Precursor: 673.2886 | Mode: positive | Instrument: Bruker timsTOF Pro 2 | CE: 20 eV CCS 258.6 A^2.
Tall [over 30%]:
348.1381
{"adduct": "[2M+Na]+", "formula": "C17H21F2NO3"}
